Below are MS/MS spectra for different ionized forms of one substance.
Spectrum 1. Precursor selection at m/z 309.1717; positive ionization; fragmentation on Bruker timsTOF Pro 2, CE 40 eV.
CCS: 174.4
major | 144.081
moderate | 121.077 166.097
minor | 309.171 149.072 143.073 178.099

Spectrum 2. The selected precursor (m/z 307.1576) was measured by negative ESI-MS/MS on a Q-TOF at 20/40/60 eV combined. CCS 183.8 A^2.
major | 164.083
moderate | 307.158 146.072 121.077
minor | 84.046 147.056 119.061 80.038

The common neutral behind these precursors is 308.1644 from 309.1717 as [M+H]+; 308.1649 from 307.1576 as [M-H]-.
- What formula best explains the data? C18H20N4O
- Annotated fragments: from the [M+H]+ precursor, 166.097 C8H12N3O+; 149.072 C8H9N2O+; 144.081 C10H10N+; 143.073 C10H9N+; 121.077 C7H9N2+
- Known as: N-[(2-methyl-1H-indol-5-yl)methyl]-5H,6H,7H,8H-imidazo[1,5-a]pyridine-7-carboxamide
- What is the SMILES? Cc1cc2cc(CNC(=O)C3CCn4cncc4C3)ccc2[nH]1
